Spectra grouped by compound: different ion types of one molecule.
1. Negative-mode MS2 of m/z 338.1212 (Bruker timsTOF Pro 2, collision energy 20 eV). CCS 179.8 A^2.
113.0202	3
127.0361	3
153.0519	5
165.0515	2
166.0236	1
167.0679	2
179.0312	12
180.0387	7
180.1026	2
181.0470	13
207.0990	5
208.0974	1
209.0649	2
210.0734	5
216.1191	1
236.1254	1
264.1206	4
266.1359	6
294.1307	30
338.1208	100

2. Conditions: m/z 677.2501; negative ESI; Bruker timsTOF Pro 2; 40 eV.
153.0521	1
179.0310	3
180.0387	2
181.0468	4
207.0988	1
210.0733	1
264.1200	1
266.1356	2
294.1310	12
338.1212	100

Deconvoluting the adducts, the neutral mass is 339.1285 from 338.1212 as [M-H]-; 339.1287 from 677.2501 as [2M-H]-.
Formula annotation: C17H19F2NO4. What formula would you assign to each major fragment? from the [2M-H]- precursor, 338.1212 C17H18F2NO4-; 294.1310 C16H18F2NO2-. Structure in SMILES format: c1cc(C2CC2C(=O)N(CC(=O)O)C2CCOCC2)cc(F)c1F. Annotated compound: 2-{1-[2-(3,4-difluorophenyl)cyclopropyl]-N-(oxan-4-yl)formamido}acetic acid.
